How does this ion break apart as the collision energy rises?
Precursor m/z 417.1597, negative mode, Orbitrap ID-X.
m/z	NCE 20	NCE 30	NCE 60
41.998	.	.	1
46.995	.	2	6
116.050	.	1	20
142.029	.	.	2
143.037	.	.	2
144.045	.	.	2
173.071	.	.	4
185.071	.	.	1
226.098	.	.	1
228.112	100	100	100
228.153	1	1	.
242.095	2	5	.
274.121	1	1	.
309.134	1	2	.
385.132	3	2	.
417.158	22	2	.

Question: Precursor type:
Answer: [M-H]-
Question: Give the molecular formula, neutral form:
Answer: C20H26N4O4S
Question: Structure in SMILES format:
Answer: COC(=O)C(CCSC)NC(=O)N1CCN(C(=O)c2c[nH]c3ccccc23)CC1
